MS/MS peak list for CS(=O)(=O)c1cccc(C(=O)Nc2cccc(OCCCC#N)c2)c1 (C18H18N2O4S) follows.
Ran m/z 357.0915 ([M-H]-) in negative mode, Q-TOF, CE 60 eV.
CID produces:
63.963 (0.093)  78.987 (0.419)  91.020 (0.047)  92.027 (0.052)  134.025 (1.000)  181.053 (0.040)  182.072 (0.026)  209.049 (0.216)  224.071 (0.047)  288.035 (0.050)
CCS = 193.5
